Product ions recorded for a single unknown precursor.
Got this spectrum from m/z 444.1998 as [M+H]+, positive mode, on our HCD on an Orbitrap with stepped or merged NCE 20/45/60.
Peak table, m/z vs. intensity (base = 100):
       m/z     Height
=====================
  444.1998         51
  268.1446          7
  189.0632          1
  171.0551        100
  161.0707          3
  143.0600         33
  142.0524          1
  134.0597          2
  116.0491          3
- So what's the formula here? C23H24F3N5O
- Give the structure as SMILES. CN(CC1CCN(C(=O)c2cccc(-n3cccn3)c2)CC1)c1cc(C(F)(F)F)ccn1
